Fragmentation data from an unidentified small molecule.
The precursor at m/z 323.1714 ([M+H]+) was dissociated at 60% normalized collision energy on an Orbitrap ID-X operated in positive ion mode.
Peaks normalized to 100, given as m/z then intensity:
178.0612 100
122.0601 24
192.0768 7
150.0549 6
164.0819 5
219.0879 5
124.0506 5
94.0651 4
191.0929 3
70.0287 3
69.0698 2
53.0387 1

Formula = C15H22N4O4
Smiles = Cc1[nH]c2cc(=O)[nH]n2c(=O)c1CCC(=O)NC(CO)C(C)C
